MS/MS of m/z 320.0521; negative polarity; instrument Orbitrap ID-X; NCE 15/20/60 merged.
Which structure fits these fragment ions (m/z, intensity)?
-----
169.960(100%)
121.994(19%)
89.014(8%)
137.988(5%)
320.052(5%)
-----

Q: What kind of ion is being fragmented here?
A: [M-H]-
Q: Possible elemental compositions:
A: C11H13F2N3O4S (-0.3 ppm), C7H18ClFN5O2PS (+0.7 ppm), C10H15ClF3NO5 (+0.9 ppm), C9H7F4N7O2 (-1.1 ppm), C14H15N3O2S2 (-3.7 ppm); 33 CHNOPSFCl formulas within 5 ppm
Q: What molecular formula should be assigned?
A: C14H15N3O2S2
Q: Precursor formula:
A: C14H14N3O2S2-
Q: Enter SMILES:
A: n1c([S+]([O-])Cc2ncc(C)c(OC)c2C)[nH]c2ccsc12
